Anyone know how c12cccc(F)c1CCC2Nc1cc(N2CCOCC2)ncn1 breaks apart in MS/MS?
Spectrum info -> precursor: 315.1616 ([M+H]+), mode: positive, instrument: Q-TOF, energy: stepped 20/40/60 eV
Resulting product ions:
minor [0-5%] | 93.045
moderate [5-30%] | 109.045 [C7H6F+], 115.054 [C9H7+], 133.045 [C9H6F+], 137.075 [C9H10F+]
major [30-100%] | 135.061 [C9H8F+], 181.109 [C8H13N4O+], 315.162 [C17H20FN4O+]
Collision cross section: 176.7
